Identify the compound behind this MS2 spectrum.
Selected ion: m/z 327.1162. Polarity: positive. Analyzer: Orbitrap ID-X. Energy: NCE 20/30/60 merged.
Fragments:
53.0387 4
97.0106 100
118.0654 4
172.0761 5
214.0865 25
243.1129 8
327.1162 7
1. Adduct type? [M+H]+
2. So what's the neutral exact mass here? 326.1089
3. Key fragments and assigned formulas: 243.1129 C14H15N2O2+; 214.0865 C13H12NO2+; 97.0106 C5H5S+
4. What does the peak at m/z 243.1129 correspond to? C14H15N2O2+
5. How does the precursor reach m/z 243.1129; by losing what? C4H4S
6. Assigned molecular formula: C18H18N2O2S
7. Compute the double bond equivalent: 11
8. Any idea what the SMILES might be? Cc1ccc(-c2nocc2CCC(=O)NCc2cccs2)cc1
9. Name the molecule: 3-[3-(4-METHYLPHENYL)-1,2-OXAZOL-4-YL]-N-[(THIOPHEN-2-YL)METHYL]PROPANAMIDE
